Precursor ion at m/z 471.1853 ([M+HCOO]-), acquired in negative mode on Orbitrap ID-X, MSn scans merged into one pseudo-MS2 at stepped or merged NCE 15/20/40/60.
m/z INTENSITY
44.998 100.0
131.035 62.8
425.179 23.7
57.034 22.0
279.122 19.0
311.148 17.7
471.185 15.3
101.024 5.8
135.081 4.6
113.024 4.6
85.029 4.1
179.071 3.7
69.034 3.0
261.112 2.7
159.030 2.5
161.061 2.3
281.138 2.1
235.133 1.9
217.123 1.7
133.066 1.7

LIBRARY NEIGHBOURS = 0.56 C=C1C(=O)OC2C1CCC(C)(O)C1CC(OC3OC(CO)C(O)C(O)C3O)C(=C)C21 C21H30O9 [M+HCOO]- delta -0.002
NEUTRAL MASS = 426.1890
FORMULA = C21H30O9
FRAGMENTS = 425.179 C21H29O9-, 279.122 C15H19O5-, 131.035 C5H7O4-, 57.034 C3H5O-, 44.998 CHO2-
NEUTRAL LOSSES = CH2O2 (formic acid from the adduct) to 425.179
CLASS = Sesquiterpenoids
SMILES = C=C(C(=O)OC1CC2(C)C(O)CCC(C=O)C2C(O)C1C(=C)C(=O)OC)C(O)CO
